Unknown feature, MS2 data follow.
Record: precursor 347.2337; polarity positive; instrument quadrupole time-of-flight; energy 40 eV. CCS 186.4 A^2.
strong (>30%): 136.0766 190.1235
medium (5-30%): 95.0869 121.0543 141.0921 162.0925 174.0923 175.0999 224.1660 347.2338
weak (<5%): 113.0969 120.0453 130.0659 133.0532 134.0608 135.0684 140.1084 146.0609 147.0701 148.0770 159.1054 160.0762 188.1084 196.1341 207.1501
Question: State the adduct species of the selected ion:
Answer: [M+H]+
Question: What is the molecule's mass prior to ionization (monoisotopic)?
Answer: 346.2256
Question: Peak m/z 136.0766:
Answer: C8H10NO+
Question: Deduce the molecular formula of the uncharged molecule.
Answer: C20H30N2O3
Question: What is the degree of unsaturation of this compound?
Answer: 7
Question: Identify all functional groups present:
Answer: amide, methoxy, aniline nitrogen, benzene ring, piperidine
Question: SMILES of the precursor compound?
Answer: CCC1CC(C(=O)NC2CCN(c3ccccc3OC)CC2)CCO1
